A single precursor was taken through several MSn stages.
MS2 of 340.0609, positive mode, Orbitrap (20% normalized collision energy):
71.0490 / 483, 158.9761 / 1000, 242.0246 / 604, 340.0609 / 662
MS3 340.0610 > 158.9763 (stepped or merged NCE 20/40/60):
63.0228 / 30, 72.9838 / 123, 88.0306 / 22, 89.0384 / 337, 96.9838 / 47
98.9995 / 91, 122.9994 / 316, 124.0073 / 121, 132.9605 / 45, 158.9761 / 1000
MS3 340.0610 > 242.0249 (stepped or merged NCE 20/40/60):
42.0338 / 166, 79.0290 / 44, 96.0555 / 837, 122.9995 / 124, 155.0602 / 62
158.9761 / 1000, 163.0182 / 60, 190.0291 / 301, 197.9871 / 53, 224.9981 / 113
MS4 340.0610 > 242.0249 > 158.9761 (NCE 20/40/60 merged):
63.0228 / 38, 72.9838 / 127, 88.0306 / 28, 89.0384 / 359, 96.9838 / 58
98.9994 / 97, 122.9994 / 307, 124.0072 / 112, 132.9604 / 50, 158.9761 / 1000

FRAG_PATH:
C15H16Cl2N3O2+ -(C8H11N3O2)-> C7H5Cl2+
C15H16Cl2N3O2+ -(C5H6O2)-> C10H10Cl2N3+ -(C3H5N3)-> C7H5Cl2+
In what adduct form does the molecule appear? [M+H]+. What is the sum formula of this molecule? C15H15Cl2N3O2. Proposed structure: O=C(Nc1cnn(Cc2ccc(Cl)c(Cl)c2)c1)C1CCCO1. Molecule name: N-[1-(3,4-dichlorobenzyl)-1H-pyrazol-4-yl]tetrahydro-2-furancarboxamide.
